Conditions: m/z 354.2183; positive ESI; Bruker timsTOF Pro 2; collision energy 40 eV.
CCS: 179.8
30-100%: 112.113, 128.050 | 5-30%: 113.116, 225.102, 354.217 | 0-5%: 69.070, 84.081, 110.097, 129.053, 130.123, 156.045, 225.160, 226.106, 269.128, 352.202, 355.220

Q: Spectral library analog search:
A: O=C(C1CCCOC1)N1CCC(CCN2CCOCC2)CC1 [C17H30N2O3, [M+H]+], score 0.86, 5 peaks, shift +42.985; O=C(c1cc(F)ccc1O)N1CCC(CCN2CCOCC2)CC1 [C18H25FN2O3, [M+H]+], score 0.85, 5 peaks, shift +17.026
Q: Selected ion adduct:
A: [M+H]+
Q: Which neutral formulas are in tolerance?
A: C18H28FN3O3 (-1.3 ppm), C21H27N3O2 (+2.0 ppm), C16H27F4N3O (+5.7 ppm), C16H33FNO4P (-5.9 ppm), C19H26F3N3 (+8.9 ppm); 31 CHNOPSFCl formulas within 10 ppm
Q: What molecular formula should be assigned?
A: C21H27N3O2
Q: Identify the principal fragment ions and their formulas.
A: 225.102 C14H13N2O+; 156.045 C10H6NO+; 128.050 C9H6N+; 112.113 C7H14N+; 84.081 C5H10N+
Q: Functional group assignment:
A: amide, tertiary amine, benzene ring, pyridine, piperidine, pyrrolidine
Q: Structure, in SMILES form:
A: C1C(OCCN2CCCCC2)CCN1C(=O)c1nccc2ccccc12
